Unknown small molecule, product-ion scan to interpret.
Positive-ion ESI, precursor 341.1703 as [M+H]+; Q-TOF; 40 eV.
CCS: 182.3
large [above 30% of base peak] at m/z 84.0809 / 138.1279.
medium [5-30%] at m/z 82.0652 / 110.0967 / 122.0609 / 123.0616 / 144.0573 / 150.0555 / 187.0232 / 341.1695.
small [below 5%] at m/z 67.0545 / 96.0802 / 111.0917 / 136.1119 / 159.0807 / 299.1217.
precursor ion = C17H26FN2O2S+
diagnostic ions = 84.0809 = tetrahydropyridinium (piperidine type)
formula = C17H25FN2O2S
groups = tertiary amine; sulfonamide; benzene ring; piperidine; aryl fluoride
smiles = c1c(S(=O)(=O)NC2CCN(CC3CC3)CC2)cc(C)c(F)c1C
